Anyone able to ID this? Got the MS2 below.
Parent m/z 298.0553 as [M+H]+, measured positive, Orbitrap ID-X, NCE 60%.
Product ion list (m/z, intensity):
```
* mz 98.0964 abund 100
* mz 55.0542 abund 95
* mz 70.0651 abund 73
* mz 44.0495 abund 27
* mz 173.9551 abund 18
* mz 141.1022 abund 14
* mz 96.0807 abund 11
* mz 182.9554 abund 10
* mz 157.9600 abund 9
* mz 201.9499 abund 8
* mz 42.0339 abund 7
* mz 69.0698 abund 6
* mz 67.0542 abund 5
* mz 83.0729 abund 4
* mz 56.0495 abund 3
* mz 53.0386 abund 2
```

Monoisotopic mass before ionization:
297.0477
The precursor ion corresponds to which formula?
C12H17BrN3O+
Major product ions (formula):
98.0964 C6H12N+, 70.0651 C4H8N+, 55.0542 C4H7+
What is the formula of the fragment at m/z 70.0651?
C4H8N+
Formula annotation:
C12H16BrN3O
Structural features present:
amide; tertiary amine; pyridine; piperidine; aryl bromide
Canonical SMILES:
CN1CCC(NC(=O)c2ncccc2Br)CC1
